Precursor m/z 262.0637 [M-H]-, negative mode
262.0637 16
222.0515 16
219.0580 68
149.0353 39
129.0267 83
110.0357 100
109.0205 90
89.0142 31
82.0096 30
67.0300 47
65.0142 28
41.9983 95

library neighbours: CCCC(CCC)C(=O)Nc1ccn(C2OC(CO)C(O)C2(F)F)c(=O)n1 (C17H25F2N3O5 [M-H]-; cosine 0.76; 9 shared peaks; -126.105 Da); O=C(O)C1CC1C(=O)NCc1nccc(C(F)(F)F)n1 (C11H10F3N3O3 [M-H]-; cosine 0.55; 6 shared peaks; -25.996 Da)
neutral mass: 263.0718
formula: C9H11F2N3O4
precursor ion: C9H10F2N3O4-
diagnostic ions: 41.9983 = cyanate
smiles: O1C(CO)C(O)C(F)(F)C1n1ccc(N)nc1=O
name: gemcitabine
main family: Trichocomaceae
instrument: Orbitrap ID-X, MSn scans merged into one pseudo-MS2
collision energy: NCE 15/20/40/60 merged
